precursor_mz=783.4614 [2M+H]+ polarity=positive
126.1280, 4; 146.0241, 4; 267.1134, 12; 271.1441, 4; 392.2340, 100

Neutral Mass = 391.2260
Formula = C24H29N3O2
Fragments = 392.2340 C24H30N3O2+; 271.1441 C16H19N2O2+; 267.1134 C16H15N2O2+; 146.0241 C8H4NO2+; 126.1280 C8H16N+
Rdbe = 12
Groups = amide; urea; benzene ring; pyrrolidine
Smiles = O=C(NCCc1ccccc1)c1ccc(NC(=O)N2CCC(C3CCC3)C2)cc1
Name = 3-cyclobutyl-N-{4-[(2-phenylethyl)carbamoyl]phenyl}pyrrolidine-1-carboxamide
Instrument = Bruker timsTOF Pro 2
Collision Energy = 20/40/60 eV combined
Ccs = 292.6
